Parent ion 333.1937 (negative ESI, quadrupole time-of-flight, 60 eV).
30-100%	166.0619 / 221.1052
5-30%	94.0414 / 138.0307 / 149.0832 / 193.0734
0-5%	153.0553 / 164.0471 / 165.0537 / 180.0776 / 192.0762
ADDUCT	[M-H]-
NEUTRAL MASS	334.2005
PRECURSOR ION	C17H25N4O3-
FRAGMENTS	221.1052 C10H13N4O2-; 166.0619 C7H8N3O2-; 149.0832 C7H9N4-; 138.0307 C5H4N3O2-; 94.0414 C4H4N3-
FORMULA	C17H26N4O3
RDBE	7
GROUPS	ester; amide; piperidine
SMILES	C=CC(C)(CC)C(=O)N1CCC(c2nc(C(=O)OCC)n[nH]2)CC1
